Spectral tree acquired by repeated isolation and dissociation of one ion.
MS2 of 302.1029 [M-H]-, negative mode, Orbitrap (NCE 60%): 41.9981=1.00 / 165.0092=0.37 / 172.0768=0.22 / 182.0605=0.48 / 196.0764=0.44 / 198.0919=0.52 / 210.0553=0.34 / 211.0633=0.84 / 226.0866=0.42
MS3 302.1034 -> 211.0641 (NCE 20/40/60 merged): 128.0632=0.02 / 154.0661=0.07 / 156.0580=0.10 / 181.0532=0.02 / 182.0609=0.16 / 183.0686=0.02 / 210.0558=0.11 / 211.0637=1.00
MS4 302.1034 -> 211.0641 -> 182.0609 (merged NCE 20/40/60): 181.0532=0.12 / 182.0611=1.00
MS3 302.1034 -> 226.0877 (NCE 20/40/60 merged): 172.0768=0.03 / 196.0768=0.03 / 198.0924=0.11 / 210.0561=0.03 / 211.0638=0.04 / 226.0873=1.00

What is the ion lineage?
C16H16NO5- -(C3H7O3)-> C13H9NO2- -(CHO)-> C12H8NO-
C16H16NO5- -(C2H4O3)-> C14H12NO2-
- Which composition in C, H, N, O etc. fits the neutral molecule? C16H17NO5
- Structure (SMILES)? COc1ccc(C)cc1C(=O)NCc1cc(C(=O)O)c(C)o1
